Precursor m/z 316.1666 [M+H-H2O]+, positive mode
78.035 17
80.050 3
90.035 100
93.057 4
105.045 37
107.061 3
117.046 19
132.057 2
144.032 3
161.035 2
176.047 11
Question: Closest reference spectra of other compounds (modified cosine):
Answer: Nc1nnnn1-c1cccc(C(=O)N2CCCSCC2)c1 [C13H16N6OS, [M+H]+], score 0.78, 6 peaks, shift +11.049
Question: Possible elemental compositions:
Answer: C10H23N9O2S (+1.0 ppm), C17H23N3O4 (+3.1 ppm), C17H23F4NO (-5.1 ppm), C16H26F2NO2P (+8.9 ppm); 33 CHNOPSFCl formulas within 10 ppm
Question: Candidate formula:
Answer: C17H23N3O4
Question: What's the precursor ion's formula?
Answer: C17H22N3O3+
Question: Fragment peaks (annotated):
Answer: 176.047 C8H6N3O2+; 117.046 C7H5N2+; 90.035 C6H4N+; 80.050 C5H6N+
Question: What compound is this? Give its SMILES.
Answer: CCCC(O)(CCC)CC(=O)Nc1cccc(-c2noc(=O)[nH]2)c1
Question: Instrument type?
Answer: Bruker timsTOF Pro 2
Question: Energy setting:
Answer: 60 eV
Question: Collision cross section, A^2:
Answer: 189.6
